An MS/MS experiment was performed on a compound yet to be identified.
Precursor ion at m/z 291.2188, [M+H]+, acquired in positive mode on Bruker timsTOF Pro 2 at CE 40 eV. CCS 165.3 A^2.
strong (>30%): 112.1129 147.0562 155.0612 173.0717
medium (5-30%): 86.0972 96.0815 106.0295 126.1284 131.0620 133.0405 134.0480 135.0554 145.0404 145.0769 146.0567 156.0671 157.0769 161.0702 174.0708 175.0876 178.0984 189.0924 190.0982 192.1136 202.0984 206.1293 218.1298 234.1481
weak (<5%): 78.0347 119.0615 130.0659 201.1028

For [M+H]+ the neutral molecule weighs 291.2188 - 1.0073 = 290.2115.
Tolerance 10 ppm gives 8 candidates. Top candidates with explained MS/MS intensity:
C13H27FN4O2 -1.0 ppm, 13%
C16H26N4O +3.0 ppm, 55%
C15H31ClN2O -3.3 ppm, 14%
C9H23FN10 +8.3 ppm, 21%
C13H30N4OS -8.6 ppm, 15%
C16H26N4O accounts for m/z 147.0562 as C8H7N2O+, something the runner-up C9H23FN10 cannot do.
Consensus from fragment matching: C16H26N4O (+3.0 ppm error, RDBE 6).
Candidate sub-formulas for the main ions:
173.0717 C10H9N2O+, loss of C6H18N2
155.0612 C10H7N2+, loss of C6H20N2O
147.0562 C8H7N2O+, loss of C8H20N2
134.0480 C7H6N2O+, loss of C9H21N2
133.0405 C7H5N2O+, loss of C9H22N2
112.1129 C7H14N+, loss of C9H13N3O
86.0972 C5H12N+, loss of C11H15N3O
Fragments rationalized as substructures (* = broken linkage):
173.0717 *C(=O)c1cccnc1N1CCC(*)C1
147.0562 *c1ncccc1C(=O)N(C)C
86.0972 *C(*)N(CC)CC
In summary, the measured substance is CCN(CC)C1CCN(c2ncccc2C(=O)N(C)C)C1, of composition C16H26N4O.
